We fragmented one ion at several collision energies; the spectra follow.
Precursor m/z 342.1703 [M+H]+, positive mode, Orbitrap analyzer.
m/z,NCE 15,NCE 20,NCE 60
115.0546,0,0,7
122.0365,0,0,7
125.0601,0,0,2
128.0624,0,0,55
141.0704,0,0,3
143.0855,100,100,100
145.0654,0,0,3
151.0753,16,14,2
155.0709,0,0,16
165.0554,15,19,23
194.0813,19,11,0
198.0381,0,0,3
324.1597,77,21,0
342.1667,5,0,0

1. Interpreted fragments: 324.1597 C20H22NO3+, 194.0813 C10H12NO3+, 165.0554 C9H9O3+, 143.0855 C11H11+, 128.0624 C10H8+
2. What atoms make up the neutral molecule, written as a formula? C20H23NO4
3. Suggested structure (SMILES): COc1cc(OC)cc(C(=O)NCC2(O)CCc3ccccc3C2)c1
